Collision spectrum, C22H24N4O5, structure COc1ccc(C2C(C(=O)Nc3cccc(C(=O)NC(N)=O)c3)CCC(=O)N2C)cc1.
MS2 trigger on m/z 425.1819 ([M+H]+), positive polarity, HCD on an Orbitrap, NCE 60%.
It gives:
mass  RelativeIntensity
58.0285  5
91.0539  3
132.0567  5
144.0568  2
145.0645  8
147.0802  15
150.0911  4
159.0803  5
161.0960  3
173.0596  100
176.1070  4
187.0753  3
218.1176  3
